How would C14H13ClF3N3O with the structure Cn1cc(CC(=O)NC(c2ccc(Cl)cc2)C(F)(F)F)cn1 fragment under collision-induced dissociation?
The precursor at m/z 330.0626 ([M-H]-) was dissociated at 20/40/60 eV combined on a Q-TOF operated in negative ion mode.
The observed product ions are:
mass|intensity|annotation
56.008|3|
132.034|14|
199.008|34|
224.084|3|C13H10N3O-
269.036|23|
269.041|32|
290.044|48|
290.051|100|C14H10ClFN3O-
290.063|31|
Ion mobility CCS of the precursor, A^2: 177.8
